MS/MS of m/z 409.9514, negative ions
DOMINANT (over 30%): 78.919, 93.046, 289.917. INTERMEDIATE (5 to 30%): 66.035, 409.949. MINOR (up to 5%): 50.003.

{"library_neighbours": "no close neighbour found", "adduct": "[M-H]-", "neutral_mass": "410.9582", "formula": "C15H15Br2N3O", "class": "Benzene and substituted derivatives", "smiles": "CC(C)c1cc(Br)c(NC(=O)Nc2cccnc2)c(Br)c1", "instrument": "Orbitrap ID-X, MSn scans merged into one pseudo-MS2", "collision_energy": "NCE 15/20/40/60 merged"}
